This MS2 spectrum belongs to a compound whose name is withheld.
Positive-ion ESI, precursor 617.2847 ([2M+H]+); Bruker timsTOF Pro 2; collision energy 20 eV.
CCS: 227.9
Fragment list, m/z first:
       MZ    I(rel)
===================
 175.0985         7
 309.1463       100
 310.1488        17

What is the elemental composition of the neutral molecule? C16H16N6O
Top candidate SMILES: O=C(NCc1cccnc1)NCc1nc(-c2ccccc2)n[nH]1
Identified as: 3-[(3-phenyl-1H-1,2,4-triazol-5-yl)methyl]-1-[(pyridin-3-yl)methyl]urea
